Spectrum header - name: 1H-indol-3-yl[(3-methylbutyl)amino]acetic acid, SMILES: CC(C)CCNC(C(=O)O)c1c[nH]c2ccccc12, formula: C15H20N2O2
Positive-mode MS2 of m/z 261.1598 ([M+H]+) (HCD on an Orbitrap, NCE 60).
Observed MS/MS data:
large (>30%): [118.0649 128.0493 132.0443 146.0599]
medium (5-30%): [43.0541 71.0852 88.1118 91.0539 104.0492 174.0552]
small (<5%): [41.0384 117.0572]
